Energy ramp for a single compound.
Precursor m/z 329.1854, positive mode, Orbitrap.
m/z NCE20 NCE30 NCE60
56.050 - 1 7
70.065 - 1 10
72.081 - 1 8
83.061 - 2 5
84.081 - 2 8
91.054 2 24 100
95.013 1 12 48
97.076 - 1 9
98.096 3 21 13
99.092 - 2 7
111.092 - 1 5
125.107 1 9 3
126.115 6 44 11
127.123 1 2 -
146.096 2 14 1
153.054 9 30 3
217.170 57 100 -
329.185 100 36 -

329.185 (C19H25N2O3+) is most intense at low collision energy but is overtaken by 91.054 (C7H7+) at high collision energy.
ADDUCT	[M+H]+
FRAGMENTS	217.170 C14H21N2+, 153.054 C8H9O3+, 146.096 C10H12N+, 126.115 C7H14N2+, 98.096 C6H12N+, 95.013 C5H3O2+, 91.054 C7H7+
FORMULA	C19H24N2O3
SMILES	o1cccc1C(=O)OC(C)CN1CCN(Cc2ccccc2)CC1
